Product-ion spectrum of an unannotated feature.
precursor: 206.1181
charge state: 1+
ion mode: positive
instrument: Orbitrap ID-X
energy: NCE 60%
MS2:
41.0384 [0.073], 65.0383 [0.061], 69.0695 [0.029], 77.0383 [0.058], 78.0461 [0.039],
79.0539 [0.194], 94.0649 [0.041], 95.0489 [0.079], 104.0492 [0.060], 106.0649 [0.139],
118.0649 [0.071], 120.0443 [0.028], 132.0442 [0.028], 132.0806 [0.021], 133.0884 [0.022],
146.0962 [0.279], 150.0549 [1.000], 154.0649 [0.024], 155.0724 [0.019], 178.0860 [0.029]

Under [M+H]+, neutral M equals 206.1181 - 1.0073 = 205.1108 Da.
Mass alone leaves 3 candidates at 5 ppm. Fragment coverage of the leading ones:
C5H15N7S -0.7 ppm, 7%
C12H15NO2 +2.7 ppm, 98%
C9H16FNO3 -2.9 ppm, 4%
Annotation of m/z 146.0962 as C10H12N+ requires C12H15NO2; C5H15N7S cannot supply it.
Fragment-based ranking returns C12H15NO2; error = +2.7 ppm, RDBE = 6.
Product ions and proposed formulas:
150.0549 C8H8NO2+, loss of C4H8
146.0962 C10H12N+, loss of C2H4O2
118.0649 C8H8N+, loss of C4H8O2
106.0649 C7H8N+, loss of C5H8O2
95.0489 C6H7O+, loss of C6H9NO
79.0539 C6H7+, loss of C6H9NO2
41.0384 C3H5+, loss of C9H11NO2
Putative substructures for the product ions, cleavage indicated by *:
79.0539 *c1ccc(*)cc1
Hence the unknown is O=C(O)c1ccc(N2CCCCC2)cc1, corresponding to C12H15NO2.
